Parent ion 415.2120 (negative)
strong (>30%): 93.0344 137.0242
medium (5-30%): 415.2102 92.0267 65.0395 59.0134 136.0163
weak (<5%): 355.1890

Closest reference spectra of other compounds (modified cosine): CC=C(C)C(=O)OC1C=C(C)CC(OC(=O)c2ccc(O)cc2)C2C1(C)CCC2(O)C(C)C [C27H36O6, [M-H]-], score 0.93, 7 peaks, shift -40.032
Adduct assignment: [M-H]-
What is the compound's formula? C24H32O6
To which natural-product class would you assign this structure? Terpenoids; Sesquiterpenoids; Daucane sesquiterpenoids
Can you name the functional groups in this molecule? ester; phenol; alcohol; benzene ring
Inferred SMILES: CC(=O)OC1CC(O)(C(C)C)C2C(OC(=O)c3ccc(O)cc3)CC(C)=CCC12C
What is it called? 8-Daucene-2,4,6-triol, O-(4-Hydroxybenzoyl), 2-Ac
What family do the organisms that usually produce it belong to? Apiaceae
Instrument: Orbitrap ID-X, MSn scans merged into one pseudo-MS2
Collision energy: merged NCE 20/40/45/60
